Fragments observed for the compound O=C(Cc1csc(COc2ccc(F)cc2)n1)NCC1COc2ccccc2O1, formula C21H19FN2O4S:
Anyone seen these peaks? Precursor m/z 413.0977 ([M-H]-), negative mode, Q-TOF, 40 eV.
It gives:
<peaks>
91.019=0.03
108.021=0.12
109.030=0.51
111.025=1.00
149.028=0.04
153.012=0.02
164.071=0.20
181.013=0.05
188.051=0.06
222.038=0.05
</peaks>
CCS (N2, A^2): 206.6
